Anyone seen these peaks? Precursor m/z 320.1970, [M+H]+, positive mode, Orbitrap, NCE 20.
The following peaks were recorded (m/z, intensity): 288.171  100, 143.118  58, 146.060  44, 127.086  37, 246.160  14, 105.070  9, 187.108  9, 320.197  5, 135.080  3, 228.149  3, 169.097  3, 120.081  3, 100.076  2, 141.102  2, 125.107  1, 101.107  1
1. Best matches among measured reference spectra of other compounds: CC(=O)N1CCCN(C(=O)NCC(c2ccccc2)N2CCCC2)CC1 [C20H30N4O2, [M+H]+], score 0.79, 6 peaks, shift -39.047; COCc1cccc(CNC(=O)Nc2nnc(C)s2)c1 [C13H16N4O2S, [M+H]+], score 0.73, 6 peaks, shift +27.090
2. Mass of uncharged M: 319.1896
3. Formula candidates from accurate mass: C17H25N3O3 (+0.4 ppm), C12H26ClN7O (+3.1 ppm), C14H26FN3O4 (-3.2 ppm); 8 CHNOPSFCl formulas within 5 ppm
4. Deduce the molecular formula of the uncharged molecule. C17H25N3O3
5. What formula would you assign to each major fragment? 288.171 C16H22N3O2+, 246.160 C14H20N3O+, 146.060 C9H8NO+, 143.118 C7H15N2O+, 127.086 C6H11N2O+
6. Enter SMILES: COCc1ccccc1CNC(=O)N1CCCN(C(C)=O)CC1
7. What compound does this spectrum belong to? 4-acetyl-N-{[2-(methoxymethyl)phenyl]methyl}-1,4-diazepane-1-carboxamide
